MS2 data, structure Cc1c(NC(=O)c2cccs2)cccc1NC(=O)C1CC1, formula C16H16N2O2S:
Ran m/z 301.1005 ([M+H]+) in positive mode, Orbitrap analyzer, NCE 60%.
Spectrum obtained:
41.038 4
69.033 23
79.054 4
85.010 5
104.049 3
106.065 17
107.049 4
110.989 100
121.076 6
124.075 14
147.055 2
149.070 12
215.064 3
